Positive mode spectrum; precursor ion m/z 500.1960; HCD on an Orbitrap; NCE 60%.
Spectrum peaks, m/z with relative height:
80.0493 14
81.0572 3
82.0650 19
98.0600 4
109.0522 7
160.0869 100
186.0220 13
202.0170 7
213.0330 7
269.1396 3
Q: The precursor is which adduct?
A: [M+H]+
Q: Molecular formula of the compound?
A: C24H29N5O5S
Q: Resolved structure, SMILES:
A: CCOC(=O)c1c(C)[nH]c(C)c1S(=O)(=O)N1CCC(C(=O)N2CCn3c2nc2ccccc23)CC1
